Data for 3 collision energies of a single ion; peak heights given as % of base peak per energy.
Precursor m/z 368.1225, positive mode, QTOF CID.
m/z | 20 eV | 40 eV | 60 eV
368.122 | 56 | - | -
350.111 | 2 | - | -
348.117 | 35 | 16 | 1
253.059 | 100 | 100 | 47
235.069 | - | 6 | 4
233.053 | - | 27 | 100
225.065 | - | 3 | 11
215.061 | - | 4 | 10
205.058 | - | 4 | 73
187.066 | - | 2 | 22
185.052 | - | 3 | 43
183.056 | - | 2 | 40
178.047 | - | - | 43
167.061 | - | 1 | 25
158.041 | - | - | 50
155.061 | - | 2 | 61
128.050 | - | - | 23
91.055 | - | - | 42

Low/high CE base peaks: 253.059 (C12H8F3N2O+) / 233.053 (C12H7F2N2O+).
Identify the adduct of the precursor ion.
[M+H]+
Can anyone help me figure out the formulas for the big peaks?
348.117 C17H16F2N3O3+; 253.059 C12H8F3N2O+; 233.053 C12H7F2N2O+; 205.058 C11H7F2N2+; 187.066 C11H8FN2+; 167.061 C11H7N2+
Which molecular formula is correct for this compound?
C17H16F3N3O3
State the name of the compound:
1-[1-(2-methylphenyl)-5-(trifluoromethyl)-1H-pyrazole-4-carbonyl]pyrrolidine-3-carboxylic acid
2D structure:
Cc1ccccc1-n1ncc(C(=O)N2CCC(C(=O)O)C2)c1C(F)(F)F
